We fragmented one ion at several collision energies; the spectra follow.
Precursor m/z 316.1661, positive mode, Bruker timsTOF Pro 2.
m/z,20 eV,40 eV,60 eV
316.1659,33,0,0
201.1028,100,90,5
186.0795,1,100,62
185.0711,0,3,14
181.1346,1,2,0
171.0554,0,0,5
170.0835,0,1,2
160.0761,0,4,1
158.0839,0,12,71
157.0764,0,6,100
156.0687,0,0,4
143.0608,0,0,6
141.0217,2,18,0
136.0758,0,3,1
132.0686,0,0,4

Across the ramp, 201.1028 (C12H13N2O+) is the base peak at the low end and 157.0764 (C10H9N2+) at the high end.
ADDUCT	[M+H]+
FRAGMENTS	201.1028 C12H13N2O+, 186.0795 C11H10N2O+, 185.0711 C11H9N2O+, 158.0839 C10H10N2+, 157.0764 C10H9N2+
FORMULA	C17H21N3O3
SMILES	COc1cccc(C(NC(=O)C2CCCO2)c2nccn2C)c1
NAME	N-[(3-methoxyphenyl)(1-methyl-1H-imidazol-2-yl)methyl]oxolane-2-carboxamide
